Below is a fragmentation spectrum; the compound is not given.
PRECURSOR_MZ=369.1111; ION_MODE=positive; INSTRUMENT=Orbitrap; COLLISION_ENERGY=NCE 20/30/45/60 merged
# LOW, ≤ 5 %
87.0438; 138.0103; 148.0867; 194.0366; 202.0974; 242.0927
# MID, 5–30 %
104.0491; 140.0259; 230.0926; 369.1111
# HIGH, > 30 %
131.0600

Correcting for [M+H]+, the parent compound comes out at 369.1111 - 1.0073 = 368.1038 Da.
How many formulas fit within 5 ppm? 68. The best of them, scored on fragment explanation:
C18H17N4O3P 0.0 ppm, 100%
C19H17ClN4O2 -0.5 ppm, 100%
C17H13FN6O3 +1.4 ppm, 100%
C14H14F2N6O4 -1.7 ppm, 100%
Candidates C19H17ClN4O2 and C18H17N4O3P explain the spectrum equally; C19H17ClN4O2 is correct (-0.5 ppm, RDBE 13).
Main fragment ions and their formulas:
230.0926 C12H12N3O2+, loss of C7H6ClN
148.0867 C8H10N3+, loss of C11H8ClNO2
140.0259 C7H7ClN+, loss of C12H11N3O2
131.0600 C8H7N2+, loss of C11H11ClN2O2
104.0491 C7H6N+, loss of C12H12ClN3O2
Give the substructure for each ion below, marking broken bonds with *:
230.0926 *C(=O)CC(*)C(=O)NCc1nc2ccccc2[nH]1
148.0867 *NCc1nc2ccccc2[nH]1
140.0259 *CN(*)c1ccc(Cl)cc1
131.0600 *Cc1nc2ccccc2[nH]1
What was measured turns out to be O=C(NCc1nc2ccccc2[nH]1)C1CC(=O)N(c2ccc(Cl)cc2)C1, i.e. C19H17ClN4O2.
